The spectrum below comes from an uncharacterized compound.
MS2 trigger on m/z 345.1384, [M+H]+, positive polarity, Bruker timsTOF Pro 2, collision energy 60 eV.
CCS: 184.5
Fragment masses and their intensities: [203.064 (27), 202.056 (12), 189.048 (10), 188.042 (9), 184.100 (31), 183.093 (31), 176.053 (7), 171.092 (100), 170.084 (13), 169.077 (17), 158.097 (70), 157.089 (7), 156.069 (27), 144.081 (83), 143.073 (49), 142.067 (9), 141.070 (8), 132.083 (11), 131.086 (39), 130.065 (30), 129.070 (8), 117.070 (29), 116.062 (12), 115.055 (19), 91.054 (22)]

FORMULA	C17H20N4O2S
SMILES	Cc1ccc(-n2ccnc2SCC(=O)NC(=O)NC2CC2)c(C)c1
